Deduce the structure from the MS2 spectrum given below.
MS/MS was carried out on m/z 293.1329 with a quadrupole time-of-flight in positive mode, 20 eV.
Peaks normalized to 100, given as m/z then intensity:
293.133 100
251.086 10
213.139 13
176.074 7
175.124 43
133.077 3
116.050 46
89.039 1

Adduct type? [M+H]+. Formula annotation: C15H20N2O2S. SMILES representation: CCCN(Cc1ccccc1C#N)C1CCS(=O)(=O)C1. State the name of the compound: 2-{[(1,1-dioxo-1lambda6-thiolan-3-yl)(propyl)amino]methyl}benzonitrile.
